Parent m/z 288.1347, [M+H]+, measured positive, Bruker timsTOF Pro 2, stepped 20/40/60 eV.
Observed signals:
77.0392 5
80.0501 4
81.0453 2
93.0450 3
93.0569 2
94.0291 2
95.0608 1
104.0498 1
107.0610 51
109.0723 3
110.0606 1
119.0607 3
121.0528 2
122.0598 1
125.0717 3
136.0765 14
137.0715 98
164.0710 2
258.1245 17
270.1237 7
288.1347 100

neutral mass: 287.1270
formula: C15H17N3O3
rdbe: 9
groups: amide, methoxy, benzene ring, pyrazole
smiles: COc1ccc(NC(=O)Cn2cc3c(n2)CCOC3)cc1
name: N-(4-methoxyphenyl)-2-{2H,4H,6H,7H-pyrano[4,3-c]pyrazol-2-yl}acetamide
